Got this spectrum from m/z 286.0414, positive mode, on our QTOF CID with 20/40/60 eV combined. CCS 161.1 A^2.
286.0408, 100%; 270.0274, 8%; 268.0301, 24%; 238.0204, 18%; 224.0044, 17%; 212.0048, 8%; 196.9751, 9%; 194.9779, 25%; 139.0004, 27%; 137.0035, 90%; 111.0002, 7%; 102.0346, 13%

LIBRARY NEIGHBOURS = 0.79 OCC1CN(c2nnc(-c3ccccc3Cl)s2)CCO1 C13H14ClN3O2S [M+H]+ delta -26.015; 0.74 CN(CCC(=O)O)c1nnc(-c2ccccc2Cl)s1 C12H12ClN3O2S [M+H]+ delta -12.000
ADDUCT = [M+H]+
CANDIDATE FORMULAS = C11H12ClN3O2S (+0.9 ppm), C10H12N3O3PS (+1.5 ppm), C7H12ClN3O7 (-7.9 ppm); 44 CHNOPSFCl formulas within 10 ppm
FORMULA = C11H12ClN3O2S
FRAGMENTS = 268.0301 C11H11ClN3OS+, 238.0204 C10H9ClN3S+, 224.0044 C9H7ClN3S+, 212.0048 C8H7ClN3S+, 194.9779 C8H4ClN2S+, 111.0002 C6H4Cl+
GROUPS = alcohol; benzene ring; aryl chloride
SMILES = OCC(O)CNc1nnc(-c2ccccc2Cl)s1
